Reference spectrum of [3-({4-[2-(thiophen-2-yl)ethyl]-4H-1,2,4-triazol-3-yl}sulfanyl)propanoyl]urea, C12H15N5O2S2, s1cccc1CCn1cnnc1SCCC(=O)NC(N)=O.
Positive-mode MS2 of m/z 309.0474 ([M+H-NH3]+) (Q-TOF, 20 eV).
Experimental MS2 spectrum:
102.0121 (0.13) "C2H4N3S+"
111.0266 (1.00) "C6H7S+"
113.0211 (0.03)
156.0223 (0.23) "C5H6N3OS+"
199.0287 (0.10) "C6H7N4O2S+"
212.0292 (0.07)
212.0348 (0.07)
214.0266 (0.02)
CCS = 160.6
